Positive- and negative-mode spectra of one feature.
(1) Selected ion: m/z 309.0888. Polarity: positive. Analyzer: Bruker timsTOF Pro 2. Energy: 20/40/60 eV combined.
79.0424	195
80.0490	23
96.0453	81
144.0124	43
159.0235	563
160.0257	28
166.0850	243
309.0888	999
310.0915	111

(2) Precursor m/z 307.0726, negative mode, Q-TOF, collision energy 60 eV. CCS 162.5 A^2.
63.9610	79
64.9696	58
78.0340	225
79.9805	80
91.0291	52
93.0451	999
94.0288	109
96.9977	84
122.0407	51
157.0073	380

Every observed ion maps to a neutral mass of 308.0815 from 309.0888 as [M+H]+, 308.0799 from 307.0726 as [M-H]-.
formula	C12H15F3N2O2S
fragments	from the [M+H]+ precursor, 166.0850 C7H11F3N+; 144.0124 C5H6NO2S+
smiles	O=S(=O)(NC1CCC(C(F)(F)F)CC1)c1cccnc1
name	N-[4-(trifluoromethyl)cyclohexyl]pyridine-3-sulfonamide
